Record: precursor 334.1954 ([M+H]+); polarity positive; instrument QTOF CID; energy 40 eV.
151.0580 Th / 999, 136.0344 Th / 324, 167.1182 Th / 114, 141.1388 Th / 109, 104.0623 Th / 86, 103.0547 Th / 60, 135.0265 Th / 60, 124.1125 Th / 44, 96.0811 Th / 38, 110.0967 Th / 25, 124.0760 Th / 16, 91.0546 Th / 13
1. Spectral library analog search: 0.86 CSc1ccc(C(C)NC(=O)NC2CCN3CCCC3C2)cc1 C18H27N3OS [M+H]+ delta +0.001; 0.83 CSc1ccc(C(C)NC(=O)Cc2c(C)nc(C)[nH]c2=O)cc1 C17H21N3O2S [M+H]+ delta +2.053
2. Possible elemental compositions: C18H27N3OS (+1.9 ppm), C13H22F3N7 (-2.3 ppm), C9H26F2N7O2P (+8.3 ppm); 27 CHNOPSFCl formulas within 10 ppm
3. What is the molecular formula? C18H27N3OS
4. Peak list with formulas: 167.1182 C9H15N2O+, 151.0580 C9H11S+, 141.1388 C8H17N2+, 136.0344 C8H8S+, 104.0623 C8H8+
5. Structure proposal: CSc1ccc(C(C)NC(=O)N2CCC3CCN(C)CC32)cc1
6. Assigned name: 6-methyl-N-[(1R)-1-[4-(methylsulfanyl)phenyl]ethyl]-octahydro-1H-pyrrolo[2,3-c]pyridine-1-carboxamide
